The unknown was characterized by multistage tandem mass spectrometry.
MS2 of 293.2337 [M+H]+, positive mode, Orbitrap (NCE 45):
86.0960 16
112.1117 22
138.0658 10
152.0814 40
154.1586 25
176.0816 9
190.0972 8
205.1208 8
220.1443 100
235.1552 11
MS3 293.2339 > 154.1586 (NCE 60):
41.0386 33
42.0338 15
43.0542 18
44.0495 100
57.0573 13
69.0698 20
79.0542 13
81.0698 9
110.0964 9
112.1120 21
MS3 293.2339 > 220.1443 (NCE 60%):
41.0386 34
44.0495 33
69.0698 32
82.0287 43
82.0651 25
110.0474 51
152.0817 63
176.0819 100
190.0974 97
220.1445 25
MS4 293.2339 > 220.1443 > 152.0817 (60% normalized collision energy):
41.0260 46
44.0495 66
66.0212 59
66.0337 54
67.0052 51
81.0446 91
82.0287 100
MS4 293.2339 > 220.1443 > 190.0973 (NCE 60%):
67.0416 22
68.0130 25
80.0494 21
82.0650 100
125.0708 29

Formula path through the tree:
C16H29N4O+ -(C6H9N3O)-> C10H20N+
C16H29N4O+ -(C4H11N)-> C12H18N3O+ -(C5H8)-> C7H10N3O+
C16H29N4O+ -(C4H11N)-> C12H18N3O+ -(C2H6)-> C10H12N3O+
formula	C16H28N4O
smiles	COc1c(C)ncnc1N1CCC(CN(C)C(C)C)CC1
